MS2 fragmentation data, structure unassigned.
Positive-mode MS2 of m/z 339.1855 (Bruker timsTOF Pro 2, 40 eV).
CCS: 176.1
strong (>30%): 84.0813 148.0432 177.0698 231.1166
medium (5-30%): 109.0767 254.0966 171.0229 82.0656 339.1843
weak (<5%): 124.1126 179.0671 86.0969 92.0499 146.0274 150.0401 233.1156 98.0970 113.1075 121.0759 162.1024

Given [M+H]+, one obtains M = 339.1855 - 1.0073 = 338.1782 Da.
Mass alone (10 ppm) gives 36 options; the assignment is C16H26N4O2S, error +1.7 ppm, RDBE 6.
The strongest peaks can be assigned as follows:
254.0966 C11H16N3O2S+, loss of piperidine (C5H11N)
231.1166 C10H19N2O2S+, loss of C6H8N2
148.0432 C5H10NO2S+, loss of C11H17N3
109.0767 C6H9N2+, loss of C10H18N2O2S
86.0969 C5H12N+, loss of C11H15N3O2S
84.0813 C5H10N+, loss of C11H17N3O2S; tetrahydropyridinium (piperidine type)
82.0656 C5H8N+, loss of C11H19N3O2S
Correct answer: n1c(C)cccc1NC1CCN(S(=O)(=O)N2CCCCC2)CC1 with formula C16H26N4O2S
